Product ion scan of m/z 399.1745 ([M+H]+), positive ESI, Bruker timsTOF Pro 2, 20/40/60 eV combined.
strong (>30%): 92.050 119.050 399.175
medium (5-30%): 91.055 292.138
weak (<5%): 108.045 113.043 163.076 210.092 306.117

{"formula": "C22H26N2O3S", "smiles": "Cc1ccc(C(=O)N2CCOC3(CCS(=O)(=Nc4ccccc4)CC3)C2)cc1"}
